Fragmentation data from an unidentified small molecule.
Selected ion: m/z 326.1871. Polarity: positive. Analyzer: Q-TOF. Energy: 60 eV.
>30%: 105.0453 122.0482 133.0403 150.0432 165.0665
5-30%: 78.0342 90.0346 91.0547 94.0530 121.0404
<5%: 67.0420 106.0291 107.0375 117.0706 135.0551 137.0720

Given [M+H]+, one obtains M = 326.1871 - 1.0073 = 325.1798 Da.
28 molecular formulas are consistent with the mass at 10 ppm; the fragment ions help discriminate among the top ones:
C16H24FN3O3 -1.1 ppm, 99%
C19H23N3O2 +2.4 ppm, 99%
C16H27N3O2S -7.9 ppm, 99%
Rather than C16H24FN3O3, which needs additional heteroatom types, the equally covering C19H23N3O2 is selected (+2.4 ppm, RDBE 10).
Going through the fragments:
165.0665 C8H9N2O2+, loss of C11H15N
150.0432 C7H6N2O2+, loss of C12H18N
133.0403 C7H5N2O+, loss of C12H19NO
122.0482 C6H6N2O+, loss of C13H18NO
121.0404 C6H5N2O+, loss of C13H19NO
105.0453 C6H5N2+, loss of C13H19NO2
78.0342 C5H4N+, loss of C14H20N2O2
Matched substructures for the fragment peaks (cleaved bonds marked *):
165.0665 *C(=O)Nc1ccc(OC)nc1C
133.0403 *C(=O)Nc1ccc(*)nc1C
105.0453 *Nc1ccc(*)nc1C
This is 3-benzyl-N-(6-methoxy-2-methylpyridin-3-yl)pyrrolidine-1-carboxamide (C19H23N3O2): COc1ccc(NC(=O)N2CCC(Cc3ccccc3)C2)c(C)n1
